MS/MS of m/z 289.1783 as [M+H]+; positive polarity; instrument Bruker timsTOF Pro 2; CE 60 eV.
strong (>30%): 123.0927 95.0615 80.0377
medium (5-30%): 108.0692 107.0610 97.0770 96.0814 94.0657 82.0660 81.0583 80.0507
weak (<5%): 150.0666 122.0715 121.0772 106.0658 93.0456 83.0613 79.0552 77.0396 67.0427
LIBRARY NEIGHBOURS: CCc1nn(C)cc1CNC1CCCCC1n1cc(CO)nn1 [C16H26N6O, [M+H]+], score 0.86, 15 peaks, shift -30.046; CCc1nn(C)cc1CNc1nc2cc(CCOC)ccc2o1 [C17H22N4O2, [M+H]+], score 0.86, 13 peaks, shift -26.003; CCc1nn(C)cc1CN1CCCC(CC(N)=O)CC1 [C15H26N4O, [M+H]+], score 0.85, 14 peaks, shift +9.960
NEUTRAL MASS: 288.1699
CANDIDATE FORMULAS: C13H24F4O2 (-0.8 ppm), C16H23F3O (+3.2 ppm), C14H20N6O (+4.0 ppm), C19H22F2 (+7.2 ppm), C9H20F4N6 (+8.6 ppm); 15 CHNOPSFCl formulas within 10 ppm
FORMULA: C14H20N6O
NAME: N-[1-(1,5-dimethyl-1H-pyrazol-4-yl)ethyl]-5-(dimethylamino)pyrazine-2-carboxamide
SMILES: Cc1c(C(C)NC(=O)c2cnc(N(C)C)cn2)cnn1C
